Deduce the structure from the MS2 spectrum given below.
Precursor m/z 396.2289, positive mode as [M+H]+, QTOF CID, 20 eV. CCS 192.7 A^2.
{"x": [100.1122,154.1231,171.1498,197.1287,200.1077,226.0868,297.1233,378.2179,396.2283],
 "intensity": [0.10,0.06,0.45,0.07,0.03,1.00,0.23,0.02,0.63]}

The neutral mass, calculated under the [M+H]+ assumption, is 396.2289 - 1.0073 = 395.2216 Da.
Of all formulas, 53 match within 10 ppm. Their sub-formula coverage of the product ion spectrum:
C23H29N3O3 +1.9 ppm, 100%
C13H27F2N9O3 +2.9 ppm, 99%
C18H30ClN7O +4.0 ppm, 100%
Tied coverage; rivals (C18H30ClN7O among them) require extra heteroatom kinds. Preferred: C23H29N3O3, +1.9 ppm, RDBE 11.
Going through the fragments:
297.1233 C17H17N2O3+, loss of C6H13N
226.0868 C14H12NO2+, loss of C9H18N2O
197.1287 C10H17N2O2+, loss of C13H13NO
171.1498 C9H19N2O+, loss of C14H11NO2
154.1231 C9H16NO+, loss of C14H14N2O2
100.1122 C6H14N+, loss of C17H16N2O3
Give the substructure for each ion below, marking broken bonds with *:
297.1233 *C(=O)CCNC(=O)c1ccccc1Nc1ccc(OC)cc1
226.0868 *C(=O)c1ccccc1Nc1ccc(OC)cc1
197.1287 *C(=O)NCCC(=O)N1CCCCCC1
171.1498 *NCCC(=O)N1CCCCCC1
Our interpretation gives N-[3-(azepan-1-yl)-3-oxopropyl]-2-[(4-methoxyphenyl)amino]benzamide (C23H29N3O3): COc1ccc(Nc2ccccc2C(=O)NCCC(=O)N2CCCCCC2)cc1
